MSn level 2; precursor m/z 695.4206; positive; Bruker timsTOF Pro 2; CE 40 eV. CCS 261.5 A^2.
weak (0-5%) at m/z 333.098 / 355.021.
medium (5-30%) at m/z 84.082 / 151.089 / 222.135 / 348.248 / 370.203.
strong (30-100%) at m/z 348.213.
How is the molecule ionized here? [2M+H]+
What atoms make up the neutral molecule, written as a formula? C16H25N7O2
Give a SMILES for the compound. c1(C(C)(C)C)noc(C(C)NC(=O)c2cn(C3CCNCC3)nn2)n1
Compound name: N-[1-(3-tert-butyl-1,2,4-oxadiazol-5-yl)ethyl]-1-(piperidin-4-yl)-1H-1,2,3-triazole-4-carboxamide
